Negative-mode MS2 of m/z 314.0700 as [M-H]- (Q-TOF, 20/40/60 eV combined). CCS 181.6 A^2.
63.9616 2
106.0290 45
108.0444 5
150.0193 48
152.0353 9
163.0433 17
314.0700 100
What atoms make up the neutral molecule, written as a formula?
C13H17NO6S
Best-matching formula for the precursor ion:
C13H16NO6S-
Number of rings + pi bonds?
6
Chemical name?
3-hydroxy-4-[(oxan-2-yl)methanesulfonamido]benzoic acid
SMILES:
O=C(O)c1ccc(NS(=O)(=O)CC2CCCCO2)c(O)c1
